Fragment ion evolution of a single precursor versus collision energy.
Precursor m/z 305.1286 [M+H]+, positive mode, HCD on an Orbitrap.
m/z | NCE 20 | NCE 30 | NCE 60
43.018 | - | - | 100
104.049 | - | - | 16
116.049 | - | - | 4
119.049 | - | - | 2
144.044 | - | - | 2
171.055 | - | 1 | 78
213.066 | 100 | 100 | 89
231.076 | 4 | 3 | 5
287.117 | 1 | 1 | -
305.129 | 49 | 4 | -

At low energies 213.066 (C12H9N2O2+) dominates the spectrum; 43.018 (C2H3O+) does so at high energies.
Q: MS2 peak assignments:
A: 213.066 C12H9N2O2+; 171.055 C10H7N2O+; 43.018 C2H3O+
Q: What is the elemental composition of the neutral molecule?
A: C19H16N2O2
Q: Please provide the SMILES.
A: c1ccccc1-n1cc(C(=O)c2ccc(C)cc2)c(C(C)=O)n1
